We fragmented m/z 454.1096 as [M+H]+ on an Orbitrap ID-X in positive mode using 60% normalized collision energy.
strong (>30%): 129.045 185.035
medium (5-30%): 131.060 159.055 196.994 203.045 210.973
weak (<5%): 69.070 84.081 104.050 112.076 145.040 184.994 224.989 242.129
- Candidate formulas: C22H20ClN5O2S (-0.7 ppm), C12H20FN9O5S2 (+2.3 ppm), C16H20F4N5O2PS (+2.6 ppm), C25H13F2N5O2 (-3.1 ppm); 147 CHNOPSFCl formulas within 5 ppm
- Neutral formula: C22H20ClN5O2S
- What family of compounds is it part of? Benzopyrazoles / Indazoles
- Elucidated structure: O=C(Cn1nc(C(=O)N2CCCCC2)c2ccccc21)Nc1nc2ccc(Cl)cc2s1
- What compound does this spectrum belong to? N~1~-(6-CHLORO-1,3-BENZOTHIAZOL-2-YL)-2-[3-(PIPERIDINOCARBONYL)-1H-INDAZOL-1-YL]ACETAMIDE
